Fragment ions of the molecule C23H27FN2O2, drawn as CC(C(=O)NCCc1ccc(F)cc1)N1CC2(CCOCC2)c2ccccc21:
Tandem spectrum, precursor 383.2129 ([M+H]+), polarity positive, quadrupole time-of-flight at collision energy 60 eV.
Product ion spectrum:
216.1392  100%, 188.1078  12%, 186.1280  6% (C13H16N+), 182.0968  6% (C13H12N+), 172.1122  13% (C12H14N+), 170.0970  23%, 168.0813  6% (C12H10N+), 158.0969  18% (C11H12N+), 157.0890  20% (C11H11N+), 156.0812  12% (C11H10N+), 144.0814  30%, 143.0736  16%, 132.0810  9% (C9H10N+), 130.0657  37%, 118.0655  6% (C8H8N+), 106.0655  5% (C7H8N+)
